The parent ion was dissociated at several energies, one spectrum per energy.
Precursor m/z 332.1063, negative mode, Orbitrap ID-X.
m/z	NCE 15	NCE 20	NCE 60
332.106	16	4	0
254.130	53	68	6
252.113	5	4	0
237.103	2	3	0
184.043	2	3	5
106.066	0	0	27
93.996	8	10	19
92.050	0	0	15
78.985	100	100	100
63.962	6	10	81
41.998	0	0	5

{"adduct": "[M-H]-", "formula": "C16H19N3O3S", "smiles": "c1cc(CNC(=O)CN(c2ccc(C)cc2)S(C)(=O)=O)ccn1"}
